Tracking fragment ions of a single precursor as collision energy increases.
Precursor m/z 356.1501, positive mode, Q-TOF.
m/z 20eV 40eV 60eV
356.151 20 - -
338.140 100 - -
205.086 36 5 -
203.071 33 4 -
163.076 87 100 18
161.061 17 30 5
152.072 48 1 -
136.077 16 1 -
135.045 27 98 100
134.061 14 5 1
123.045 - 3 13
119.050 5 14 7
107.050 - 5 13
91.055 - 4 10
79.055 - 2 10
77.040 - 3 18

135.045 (C8H7O2+) becomes the base peak at high energy, while 338.140 (C20H20NO4+) holds that role at low energy.
Question: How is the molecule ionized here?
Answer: [M+H]+
Question: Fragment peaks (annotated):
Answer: 338.140 C20H20NO4+; 205.086 C12H13O3+; 203.071 C12H11O3+; 163.076 C10H11O2+; 161.061 C10H9O2+; 152.072 C8H10NO2+; 136.077 C8H10NO+; 135.045 C8H7O2+
Question: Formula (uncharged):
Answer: C20H21NO5
Question: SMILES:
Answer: O=C(CCc1ccc2c(c1)OCCCO2)NCc1cccc(C(=O)O)c1
Question: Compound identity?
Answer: 3-{[3-(3,4-dihydro-2H-1,5-benzodioxepin-7-yl)propanamido]methyl}benzoic acid
